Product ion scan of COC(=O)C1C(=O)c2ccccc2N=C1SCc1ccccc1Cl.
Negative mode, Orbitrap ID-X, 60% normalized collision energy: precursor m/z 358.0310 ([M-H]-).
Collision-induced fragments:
# dominant, above 30% of base peak
175.008 / 147.014 / 189.024 / 188.016
# intermediate, 5-30%
158.060 / 201.995 / 144.044 / 174.055 / 142.028 / 57.975 / 130.065 / 234.036 / 143.037 / 128.049 / 115.042 / 65.998
